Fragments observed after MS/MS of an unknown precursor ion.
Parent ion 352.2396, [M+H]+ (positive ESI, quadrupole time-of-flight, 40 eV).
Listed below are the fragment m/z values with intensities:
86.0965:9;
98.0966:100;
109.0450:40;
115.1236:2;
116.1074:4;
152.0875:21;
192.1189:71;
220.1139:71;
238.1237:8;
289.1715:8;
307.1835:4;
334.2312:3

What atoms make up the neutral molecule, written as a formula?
C19H30FN3O2
Propose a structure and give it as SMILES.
CN(C)CC(C)(O)CNC(=O)C1CCCN(Cc2cccc(F)c2)C1
